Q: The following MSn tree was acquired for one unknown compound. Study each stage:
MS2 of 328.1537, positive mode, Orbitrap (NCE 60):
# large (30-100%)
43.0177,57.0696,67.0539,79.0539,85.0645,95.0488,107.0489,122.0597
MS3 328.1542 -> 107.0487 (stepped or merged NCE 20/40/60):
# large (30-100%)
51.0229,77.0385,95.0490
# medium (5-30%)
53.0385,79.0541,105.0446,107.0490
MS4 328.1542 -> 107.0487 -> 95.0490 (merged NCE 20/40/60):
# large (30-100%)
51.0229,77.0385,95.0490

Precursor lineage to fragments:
C19H22NO4+ -(C12H15NO3)-> C7H7O+ -(C)-> C6H7O+
Ionized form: [M+H]+. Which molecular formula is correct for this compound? C19H21NO4. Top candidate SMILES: O=C(COc1ccccc1)Nc1cccc(OCC2CCCO2)c1. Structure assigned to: 2-phenoxy-N-[3-(tetrahydro-2-furanylmethoxy)phenyl]acetamide.
